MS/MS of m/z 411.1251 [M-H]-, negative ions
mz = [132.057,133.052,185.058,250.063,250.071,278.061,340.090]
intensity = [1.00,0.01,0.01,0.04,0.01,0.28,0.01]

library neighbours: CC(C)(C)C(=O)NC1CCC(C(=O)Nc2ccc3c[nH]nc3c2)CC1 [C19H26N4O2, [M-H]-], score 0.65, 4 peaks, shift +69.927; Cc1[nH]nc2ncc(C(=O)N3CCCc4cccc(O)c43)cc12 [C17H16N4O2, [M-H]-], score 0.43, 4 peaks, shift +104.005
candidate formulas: C27H24S2 (+1.1 ppm), C14H24N2O12 (-1.3 ppm), C19H20N6O3S (+1.5 ppm); 196 CHNOPSFCl formulas within 10 ppm
formula: C19H20N6O3S
name: N-(1H-1,3-benzodiazol-2-yl)-3-(1-ethyl-5-sulfamoyl-1H-1,3-benzodiazol-2-yl)propanamide
smiles: CCn1c(CCC(=O)Nc2nc3ccccc3[nH]2)nc2cc(S(N)(=O)=O)ccc21
instrument: Bruker timsTOF Pro 2
collision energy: 40 eV
ccs: 203.2
